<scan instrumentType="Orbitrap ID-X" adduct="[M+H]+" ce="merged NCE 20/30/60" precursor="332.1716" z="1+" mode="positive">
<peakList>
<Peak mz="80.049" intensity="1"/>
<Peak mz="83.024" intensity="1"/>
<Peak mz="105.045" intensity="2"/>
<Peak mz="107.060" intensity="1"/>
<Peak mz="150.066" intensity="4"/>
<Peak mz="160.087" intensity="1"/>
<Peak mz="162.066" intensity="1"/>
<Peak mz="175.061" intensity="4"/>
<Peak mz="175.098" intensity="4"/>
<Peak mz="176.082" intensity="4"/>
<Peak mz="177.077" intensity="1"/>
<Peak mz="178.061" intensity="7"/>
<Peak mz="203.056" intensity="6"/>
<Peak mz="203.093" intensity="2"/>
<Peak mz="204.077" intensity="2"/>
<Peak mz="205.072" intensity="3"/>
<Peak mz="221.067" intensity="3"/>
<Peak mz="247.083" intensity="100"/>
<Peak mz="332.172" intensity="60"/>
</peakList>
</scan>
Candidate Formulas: C16H21N5O3 (-0.4 ppm), C10H27Cl2N7O (-3.3 ppm), C15H25NO7 (+3.7 ppm), C13H27F2NO4S (+4.3 ppm); 18 CHNOPSFCl formulas within 5 ppm
Formula: C16H21N5O3
Precursor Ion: C16H22N5O3+
Fragments: 247.083 C11H11N4O3+; 205.072 C9H9N4O2+; 203.056 C9H7N4O2+; 175.061 C8H7N4O+
Smiles: Cc1cn2c(nc3c2c(=O)n(CCN2CCCCC2)c(=O)n3C)o1
